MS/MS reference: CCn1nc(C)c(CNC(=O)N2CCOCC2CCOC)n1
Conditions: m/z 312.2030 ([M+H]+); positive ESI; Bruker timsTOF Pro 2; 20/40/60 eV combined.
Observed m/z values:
m/z | I(rel) [%]
:-: | :-:
86.061 | 26
96.056 | 15
114.056 | 70
114.092 | 13
118.087 | 6
124.088 | 73
144.066 | 3
146.119 | 100
167.094 | 5
172.098 | 11
280.178 | 12
312.203 | 16
CCS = 171.2
